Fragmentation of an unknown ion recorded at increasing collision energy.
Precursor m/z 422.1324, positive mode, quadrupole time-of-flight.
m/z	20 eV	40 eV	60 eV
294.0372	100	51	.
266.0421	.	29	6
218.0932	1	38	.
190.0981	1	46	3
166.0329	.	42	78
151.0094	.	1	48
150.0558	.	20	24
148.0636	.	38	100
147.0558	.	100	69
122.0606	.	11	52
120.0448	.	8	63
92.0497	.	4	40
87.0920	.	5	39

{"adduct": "[M+H]+", "fragments": "294.0372 C12H12N3O2S2+, 266.0421 C11H12N3OS2+, 150.0558 C8H8NO2+, 147.0558 C8H7N2O+, 122.0606 C7H8NO+, 120.0448 C7H6NO+, 92.0497 C6H6N+, 87.0920 C4H11N2+", "formula": "C18H23N5O3S2", "smiles": "COc1ccccc1Nc1nnc(SC(C)C(=O)N2CCN(C(C)=O)CC2)s1"}
